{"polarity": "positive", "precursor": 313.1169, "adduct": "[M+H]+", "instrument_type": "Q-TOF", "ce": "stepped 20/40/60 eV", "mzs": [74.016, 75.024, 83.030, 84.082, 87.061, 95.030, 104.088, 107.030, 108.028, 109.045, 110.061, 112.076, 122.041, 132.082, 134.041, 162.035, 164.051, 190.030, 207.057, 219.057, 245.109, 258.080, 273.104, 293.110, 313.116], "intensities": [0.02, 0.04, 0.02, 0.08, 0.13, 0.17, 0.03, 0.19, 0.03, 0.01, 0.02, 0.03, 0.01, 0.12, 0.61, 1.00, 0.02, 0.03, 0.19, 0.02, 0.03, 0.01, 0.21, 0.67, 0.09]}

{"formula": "C15H15F3N2O2", "smiles": "n1oc(C(=O)NC(C)(C)C(C)(F)F)cc1-c1ccc(F)cc1", "name": "N-(3,3-difluoro-2-methylbutan-2-yl)-3-(4-fluorophenyl)-1,2-oxazole-5-carboxamide"}
